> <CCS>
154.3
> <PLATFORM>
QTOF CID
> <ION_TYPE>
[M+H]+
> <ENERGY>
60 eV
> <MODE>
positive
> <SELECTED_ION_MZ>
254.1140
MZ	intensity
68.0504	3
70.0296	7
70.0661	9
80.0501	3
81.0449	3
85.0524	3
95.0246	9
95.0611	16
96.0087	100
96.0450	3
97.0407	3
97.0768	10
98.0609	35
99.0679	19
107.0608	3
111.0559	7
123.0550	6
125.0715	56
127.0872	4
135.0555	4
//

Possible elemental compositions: C11H15N3O4 (+1.8 ppm), C6H16ClN7O2 (+5.2 ppm), C11H15F4NO (-8.9 ppm), C10H18F2NO2P (+9.5 ppm); 15 CHNOPSFCl formulas within 10 ppm. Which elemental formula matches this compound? C11H15N3O4. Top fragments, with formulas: 125.0715 C6H9N2O+, 98.0609 C5H8NO+, 96.0087 C4H2NO2+. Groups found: amide, lactam, methoxy, piperazine. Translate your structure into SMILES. n1occc1C(=O)N1CCN(CCOC)C(=O)C1.
